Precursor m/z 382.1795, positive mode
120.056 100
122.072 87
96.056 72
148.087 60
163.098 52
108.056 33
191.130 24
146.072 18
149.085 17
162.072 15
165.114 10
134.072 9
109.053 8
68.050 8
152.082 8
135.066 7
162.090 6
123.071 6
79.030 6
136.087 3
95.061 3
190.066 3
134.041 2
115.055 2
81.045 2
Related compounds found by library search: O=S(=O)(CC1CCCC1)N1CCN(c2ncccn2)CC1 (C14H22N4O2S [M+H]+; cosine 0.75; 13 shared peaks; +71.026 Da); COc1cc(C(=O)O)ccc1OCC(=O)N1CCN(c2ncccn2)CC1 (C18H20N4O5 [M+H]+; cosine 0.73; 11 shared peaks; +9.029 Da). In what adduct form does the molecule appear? [M+H]+. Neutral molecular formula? C19H20FN7O. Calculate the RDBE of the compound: 13. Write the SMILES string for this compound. CC(C(=O)N1CCN(c2ncccn2)CC1)n1cc(-c2ccccc2F)nn1. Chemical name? 2-[4-(2-fluorophenyl)-1H-1,2,3-triazol-1-yl]-1-[4-(pyrimidin-2-yl)piperazin-1-yl]propan-1-one. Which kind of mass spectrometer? Bruker timsTOF Pro 2. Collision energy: 40 eV. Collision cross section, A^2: 186.8.
